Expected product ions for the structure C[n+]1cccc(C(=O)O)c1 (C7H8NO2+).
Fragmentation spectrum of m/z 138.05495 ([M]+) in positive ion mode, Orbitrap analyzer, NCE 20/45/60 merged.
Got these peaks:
big peaks [>30%]: 94.06495 [C6H8N+]; 138.05491 [C7H8NO2+]
mid-size peaks [5-30%]: 53.03848; 65.03843; 86.00339; 92.04932 [C6H6N+]; 93.05715 [C6H7N+]; 96.04422 [C5H6NO+]; 110.05991 [C6H8NO+]
small peaks [<5%]: 78.03368 [C5H4N+]; 79.04148 [C5H5N+]
